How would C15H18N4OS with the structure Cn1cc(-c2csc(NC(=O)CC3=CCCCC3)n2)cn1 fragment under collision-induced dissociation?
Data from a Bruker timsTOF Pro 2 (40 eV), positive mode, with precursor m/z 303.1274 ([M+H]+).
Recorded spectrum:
(95.0864 18) <C7H11+>
(112.0223 6)
(122.0725 11)
(138.9968 7) <C5H3N2OS+>
(139.0335 17) <C6H7N2S+>
(140.0316 7)
(150.0125 8) <C6H4N3S+>
(164.0290 28) <C7H6N3S+>
(166.0318 6)
(181.0554 100) <C7H9N4S+>
(192.0110 9) <C7H4N4OS+>
(207.0346 67) <C8H7N4OS+>
